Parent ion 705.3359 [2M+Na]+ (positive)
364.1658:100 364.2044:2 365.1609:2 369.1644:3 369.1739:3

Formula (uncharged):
C19H23N3O3
Which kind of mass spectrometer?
Bruker timsTOF Pro 2
CE:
20 eV
CCS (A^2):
268.3
